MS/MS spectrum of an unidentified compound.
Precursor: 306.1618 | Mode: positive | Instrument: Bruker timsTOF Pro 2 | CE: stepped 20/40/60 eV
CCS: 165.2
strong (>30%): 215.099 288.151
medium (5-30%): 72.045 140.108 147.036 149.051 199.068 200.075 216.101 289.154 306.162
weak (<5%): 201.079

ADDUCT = [M+H]+
FORMULA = C16H20FN3O2
RDBE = 8
GROUPS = amide, alcohol, aniline nitrogen, nitrile, benzene ring, piperidine, aryl fluoride
SMILES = CN(C)C(=O)CC1(O)CCCN(c2ccc(F)cc2C#N)C1
